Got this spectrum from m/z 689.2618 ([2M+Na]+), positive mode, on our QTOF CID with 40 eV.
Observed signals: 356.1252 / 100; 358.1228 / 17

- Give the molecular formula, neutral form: C16H20ClN5O
